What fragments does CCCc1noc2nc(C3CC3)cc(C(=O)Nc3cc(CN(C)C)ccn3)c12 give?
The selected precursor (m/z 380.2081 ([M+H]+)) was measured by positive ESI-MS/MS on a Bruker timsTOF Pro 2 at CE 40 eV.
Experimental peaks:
MZ 187.052; abundance 11; id C10H7N2O2+
MZ 229.097; abundance 9; id C13H13N2O2+
MZ 263.093; abundance 11; id C15H11N4O+
MZ 266.092; abundance 8; id C15H12N3O2+
MZ 281.104; abundance 100; id C15H13N4O2+
MZ 294.111; abundance 20; id C16H14N4O2+
MZ 323.151; abundance 10; id C18H19N4O2+
MZ 338.161; abundance 9; id C18H20N5O2+
